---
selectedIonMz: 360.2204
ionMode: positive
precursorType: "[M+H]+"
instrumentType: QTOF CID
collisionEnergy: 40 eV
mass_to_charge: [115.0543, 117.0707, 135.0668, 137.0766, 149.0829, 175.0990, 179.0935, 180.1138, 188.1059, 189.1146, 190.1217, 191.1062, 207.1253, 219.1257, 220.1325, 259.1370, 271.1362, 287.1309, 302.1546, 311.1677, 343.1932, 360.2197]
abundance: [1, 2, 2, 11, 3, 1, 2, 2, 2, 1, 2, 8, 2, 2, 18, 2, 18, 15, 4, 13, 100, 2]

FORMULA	C19H26FN5O
SMILES	COC1CC(CN)N(c2cc(NCCc3ccc(F)cc3C)ncn2)C1
